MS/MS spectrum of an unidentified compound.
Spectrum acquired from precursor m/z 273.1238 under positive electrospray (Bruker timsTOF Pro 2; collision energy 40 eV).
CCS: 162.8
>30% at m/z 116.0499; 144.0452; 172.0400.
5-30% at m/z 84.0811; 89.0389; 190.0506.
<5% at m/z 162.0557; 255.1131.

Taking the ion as [M+H]+, the neutral mass is 273.1238 - 1.0073 = 272.1165 Da.
Only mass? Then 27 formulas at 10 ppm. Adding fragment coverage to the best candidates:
C8H16N8OS -0.9 ppm, 82%
C15H16N2O3 +1.6 ppm, 100%
C8H13FN8O2 +7.3 ppm, 98%
Selected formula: C15H16N2O3 (error +1.6 ppm, RDBE 9).
Fragment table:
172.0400 C10H6NO2+, loss of C5H11NO
144.0452 C9H6NO+, loss of C6H11NO2
116.0499 C8H6N+, loss of C7H11NO3
84.0811 C5H10N+, loss of C10H7NO3
Rough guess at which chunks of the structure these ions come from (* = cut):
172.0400 *C(=O)c1coc(-c2ccccc2)n1
144.0452 *c1coc(-c2ccccc2)n1
84.0811 *CC1CCCN1*
So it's O=C(c1coc(-c2ccccc2)n1)N1CCCC1CO, which fits C15H16N2O3.
